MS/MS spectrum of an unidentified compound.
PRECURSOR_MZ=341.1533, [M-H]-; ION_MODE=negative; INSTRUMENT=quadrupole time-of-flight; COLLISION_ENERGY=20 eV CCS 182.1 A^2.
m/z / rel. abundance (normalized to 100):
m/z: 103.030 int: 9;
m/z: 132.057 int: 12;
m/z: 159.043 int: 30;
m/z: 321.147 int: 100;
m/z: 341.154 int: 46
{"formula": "C17H19FN6O", "smiles": "Cn1ccnc1CN1CC(F)CC1CNC(=O)c1ccc(C#N)cn1"}
